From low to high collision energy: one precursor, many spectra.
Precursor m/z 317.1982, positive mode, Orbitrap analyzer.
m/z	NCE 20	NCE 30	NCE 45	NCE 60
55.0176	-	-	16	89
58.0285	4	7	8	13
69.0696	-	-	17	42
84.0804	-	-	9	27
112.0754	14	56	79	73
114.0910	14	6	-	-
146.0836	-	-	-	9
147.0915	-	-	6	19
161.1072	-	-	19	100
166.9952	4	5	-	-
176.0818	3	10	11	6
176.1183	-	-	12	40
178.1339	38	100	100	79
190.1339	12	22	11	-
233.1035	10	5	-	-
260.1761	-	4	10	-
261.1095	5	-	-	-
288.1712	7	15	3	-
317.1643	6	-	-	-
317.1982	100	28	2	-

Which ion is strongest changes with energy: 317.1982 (C17H25N4O2+) at the low end, 161.1072 (C10H13N2+) at the high end.
- What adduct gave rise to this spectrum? [M+H]+
- Annotated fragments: 288.1712 C16H22N3O2+, 260.1761 C15H22N3O+, 190.1339 C11H16N3+, 178.1339 C10H16N3+, 176.1183 C10H14N3+, 176.0818 C9H10N3O+, 161.1072 C10H13N2+, 147.0915 C9H11N2+
- Anyone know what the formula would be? C17H24N4O2
- Compound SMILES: Cc1ccnc(C2CCN(C(=O)C3(C)CCC(=O)NC3)CC2)n1
